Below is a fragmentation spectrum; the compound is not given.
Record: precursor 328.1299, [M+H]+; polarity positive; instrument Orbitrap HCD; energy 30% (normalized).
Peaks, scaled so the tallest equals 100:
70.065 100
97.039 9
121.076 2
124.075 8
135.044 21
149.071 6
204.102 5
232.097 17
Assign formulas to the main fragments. 232.097 C13H14NO3+, 135.044 C8H7O2+, 124.075 C7H10NO+, 97.039 C4H5N2O+, 70.065 C4H8N+. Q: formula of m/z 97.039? C4H5N2O+. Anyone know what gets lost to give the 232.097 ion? C4H4N2O. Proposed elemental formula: C17H17N3O4. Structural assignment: O=C(C1COc2ccccc2O1)N1CCC(Oc2cccnn2)C1.
